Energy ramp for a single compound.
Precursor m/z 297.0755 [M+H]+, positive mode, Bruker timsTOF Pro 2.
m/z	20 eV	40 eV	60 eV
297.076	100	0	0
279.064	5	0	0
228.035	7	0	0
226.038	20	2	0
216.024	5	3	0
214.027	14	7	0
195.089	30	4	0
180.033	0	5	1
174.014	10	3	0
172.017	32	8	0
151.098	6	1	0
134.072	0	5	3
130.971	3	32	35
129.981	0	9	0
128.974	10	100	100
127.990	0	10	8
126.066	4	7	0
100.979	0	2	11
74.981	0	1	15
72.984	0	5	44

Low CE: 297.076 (C12H14ClN4O3+) most intense. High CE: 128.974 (C5H2ClO2+) most intense.
{"fragments": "214.027 C9H9ClNO3+, 195.089 C8H11N4O2+, 172.017 C7H7ClNO2+, 128.974 C5H2ClO2+, 127.990 C5H3ClNO+, 100.979 C4H2ClO+, 72.984 C3H2Cl+", "formula": "C12H13ClN4O3", "smiles": "Cc1n[nH]c(C2CN(C(=O)c3ccc(Cl)o3)CCO2)n1", "name": "4-(5-chlorofuran-2-carbonyl)-2-(3-methyl-1H-1,2,4-triazol-5-yl)morpholine"}
